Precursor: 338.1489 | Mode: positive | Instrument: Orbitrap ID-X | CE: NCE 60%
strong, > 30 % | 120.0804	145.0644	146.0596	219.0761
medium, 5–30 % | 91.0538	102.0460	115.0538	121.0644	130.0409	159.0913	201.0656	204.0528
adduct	[M+H]+
formula	C19H19N3O3
fragments	146.0596 C9H8NO+; 120.0804 C8H10N+; 102.0460 C8H6+
smiles	COc1cccc(-c2cc(C(=O)Nc3cc(CO)ccc3C)[nH]n2)c1
